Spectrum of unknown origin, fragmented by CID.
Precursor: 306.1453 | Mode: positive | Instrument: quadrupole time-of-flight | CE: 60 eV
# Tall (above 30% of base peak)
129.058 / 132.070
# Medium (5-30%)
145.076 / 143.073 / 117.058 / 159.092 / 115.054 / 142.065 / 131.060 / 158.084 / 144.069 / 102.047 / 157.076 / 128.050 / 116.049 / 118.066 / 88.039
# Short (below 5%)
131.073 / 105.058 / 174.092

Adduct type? [M+H]+. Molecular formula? C15H19N3O4. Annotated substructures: amide, methoxy, carbamate, benzene ring, indole. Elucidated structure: COCCn1ccc2cc(NC(=O)CNC(=O)OC)ccc21.
